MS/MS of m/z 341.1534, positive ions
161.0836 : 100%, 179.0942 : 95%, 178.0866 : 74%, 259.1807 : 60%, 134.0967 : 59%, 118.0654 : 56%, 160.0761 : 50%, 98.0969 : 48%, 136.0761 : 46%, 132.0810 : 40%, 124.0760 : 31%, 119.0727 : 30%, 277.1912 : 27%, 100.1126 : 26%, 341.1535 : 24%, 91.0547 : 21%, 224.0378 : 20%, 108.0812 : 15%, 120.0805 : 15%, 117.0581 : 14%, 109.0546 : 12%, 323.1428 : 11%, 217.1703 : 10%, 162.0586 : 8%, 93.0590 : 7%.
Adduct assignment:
[M+H]+
Neutral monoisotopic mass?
340.1457
Deduce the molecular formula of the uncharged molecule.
C16H24N2O4S
Substructure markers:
91.0547 = benzyl/tropylium
Structural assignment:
c1ccc(N(C)S(=O)(=O)N2CCCCCC2)cc1CCC(=O)O
MS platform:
Bruker timsTOF Pro 2
Collision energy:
20/40/60 eV combined
CCS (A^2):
171.6
